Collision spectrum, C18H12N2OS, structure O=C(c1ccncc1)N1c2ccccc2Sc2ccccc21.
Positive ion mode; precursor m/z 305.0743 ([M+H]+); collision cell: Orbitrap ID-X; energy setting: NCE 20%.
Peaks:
79.0415 / 0.06 = C5H5N+
106.0286 / 0.03 = C6H4NO+
107.0364 / 0.09 = C6H5NO+
198.0373 / 0.08 = C12H8NS+
199.0450 / 0.63 = C12H9NS+
305.0743 / 1.00 = C18H13N2OS+
